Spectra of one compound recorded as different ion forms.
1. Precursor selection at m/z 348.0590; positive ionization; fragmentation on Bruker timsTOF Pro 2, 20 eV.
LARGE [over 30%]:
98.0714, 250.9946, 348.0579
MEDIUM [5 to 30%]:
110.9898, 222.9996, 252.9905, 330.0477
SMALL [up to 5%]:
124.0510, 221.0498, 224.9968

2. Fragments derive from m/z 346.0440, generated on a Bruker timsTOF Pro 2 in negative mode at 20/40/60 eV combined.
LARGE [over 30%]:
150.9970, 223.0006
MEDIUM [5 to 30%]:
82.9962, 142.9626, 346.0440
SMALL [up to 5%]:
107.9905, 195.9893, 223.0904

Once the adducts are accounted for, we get 347.0517 from 348.0590 as [M+H]+; 347.0513 from 346.0440 as [M-H]-.
Neutral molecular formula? C14H13N5O2S2. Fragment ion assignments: from the [M+H]+ precursor, 330.0477 C14H12N5OS2+; 250.9946 C10H7N2O2S2+; 222.9996 C9H7N2OS2+; 110.9898 C5H3OS+; 98.0714 C4H8N3+. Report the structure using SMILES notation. Cn1ccc(NC(=O)Cc2csc(NC(=O)c3cccs3)n2)n1.
